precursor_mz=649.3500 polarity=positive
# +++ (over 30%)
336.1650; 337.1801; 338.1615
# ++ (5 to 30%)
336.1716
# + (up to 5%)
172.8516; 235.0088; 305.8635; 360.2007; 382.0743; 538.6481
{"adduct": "[2M+Na]+", "formula": "C18H23N3O2", "rdbe": "9", "instrument": "Bruker timsTOF Pro 2", "collision_energy": "20/40/60 eV combined"}
